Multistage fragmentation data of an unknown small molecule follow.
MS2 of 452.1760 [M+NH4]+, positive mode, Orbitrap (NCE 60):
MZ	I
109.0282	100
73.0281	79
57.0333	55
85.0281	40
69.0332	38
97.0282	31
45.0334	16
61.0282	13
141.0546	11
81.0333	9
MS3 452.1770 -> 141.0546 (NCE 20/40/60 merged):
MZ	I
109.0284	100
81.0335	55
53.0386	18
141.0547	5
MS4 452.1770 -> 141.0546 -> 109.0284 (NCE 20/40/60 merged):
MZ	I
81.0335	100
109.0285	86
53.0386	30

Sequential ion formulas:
C18H30NO12+ -(C11H21NO9)-> C7H9O3+ -(CH4O)-> C6H5O2+
What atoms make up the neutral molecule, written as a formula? C18H26O12. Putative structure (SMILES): COc1cc(OC2OC(COC3OCC(O)C(O)C3O)C(O)C(O)C2O)ccc1O. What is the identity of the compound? 2-(4-Hydroxy-3-methoxyphenoxy)-6-[(3,4,5-trihydroxyoxan-2-yl)oxymethyl]oxane-3,4,5-triol.
